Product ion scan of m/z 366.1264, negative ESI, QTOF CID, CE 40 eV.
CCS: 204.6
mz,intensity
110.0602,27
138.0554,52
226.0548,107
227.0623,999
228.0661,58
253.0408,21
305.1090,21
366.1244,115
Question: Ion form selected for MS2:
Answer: [M-H]-
Question: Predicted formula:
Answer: C20H18FN3O3
Question: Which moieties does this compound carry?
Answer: amide, lactam, benzene ring, aryl fluoride
Question: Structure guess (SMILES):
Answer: O=C1CCCCC(C(=O)Nc2ccc3nc(-c4ccc(F)cc4)oc3c2)N1
